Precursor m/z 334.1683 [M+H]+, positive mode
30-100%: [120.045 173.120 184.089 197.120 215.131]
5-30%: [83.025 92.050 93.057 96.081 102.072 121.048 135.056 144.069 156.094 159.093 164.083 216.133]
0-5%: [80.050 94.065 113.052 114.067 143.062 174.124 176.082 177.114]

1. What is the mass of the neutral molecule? 333.1601
2. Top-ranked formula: C16H20FN5O2
3. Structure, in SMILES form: Cc1nnc(N2CC(F)CC2CN(C)C(=O)Cc2cccnc2)o1
4. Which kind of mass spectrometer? Bruker timsTOF Pro 2
5. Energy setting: 40 eV
6. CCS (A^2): 174.5
